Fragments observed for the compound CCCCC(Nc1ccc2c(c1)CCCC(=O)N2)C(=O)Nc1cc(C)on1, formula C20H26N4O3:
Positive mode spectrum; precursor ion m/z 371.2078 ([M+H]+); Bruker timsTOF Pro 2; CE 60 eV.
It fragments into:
(245.1652 : 212)
(202.1104 : 897)
(189.1026 : 1000)
(176.0949 : 292)
(174.1143 : 157)
(173.1082 : 304)
(161.0821 : 176)
(159.0936 : 150)
(158.0951 : 206)
(147.0921 : 990)
(134.0844 : 186)
(132.0811 : 429)
(132.0683 : 149)
(130.0657 : 129)
(121.0765 : 772)
